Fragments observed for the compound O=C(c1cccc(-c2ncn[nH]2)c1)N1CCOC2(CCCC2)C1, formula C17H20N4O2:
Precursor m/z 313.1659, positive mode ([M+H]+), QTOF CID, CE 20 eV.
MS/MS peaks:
Small peaks, 0-5%: 124.1124 [C8H14N+] 190.0618 226.1337
Mid-size peaks, 5-30%: 216.0774 [C11H10N3O2+] 233.1040 [C11H13N4O2+]
Big peaks, 30-100%: 172.0511 [C9H6N3O+] 313.1667 [C17H21N4O2+]
Ion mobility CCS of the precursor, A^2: 175.6
